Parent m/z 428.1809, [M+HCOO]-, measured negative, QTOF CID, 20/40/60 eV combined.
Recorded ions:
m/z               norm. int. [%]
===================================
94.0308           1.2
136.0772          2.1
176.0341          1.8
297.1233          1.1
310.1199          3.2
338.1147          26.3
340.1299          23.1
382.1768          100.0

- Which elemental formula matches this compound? C21H25N3O4
- Can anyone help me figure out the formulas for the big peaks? 382.1768 C21H24N3O4-; 340.1299 C18H18N3O4-; 338.1147 C18H16N3O4-
- Substructures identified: amide; benzene ring; pyridine; morpholine
- Report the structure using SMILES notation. c1cc(OC(C)C)ncc1C(=O)Nc1ccc(C)c(C(=O)N2CCOCC2)c1
